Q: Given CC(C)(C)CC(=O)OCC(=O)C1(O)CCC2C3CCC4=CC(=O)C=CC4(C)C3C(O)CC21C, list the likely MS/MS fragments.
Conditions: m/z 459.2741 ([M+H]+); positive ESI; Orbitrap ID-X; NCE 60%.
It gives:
57.0699  100; 71.0855  23; 99.0804  13; 121.0648  13; 147.0805  29; 171.0806  10; 173.0963  8; 256.0718  23
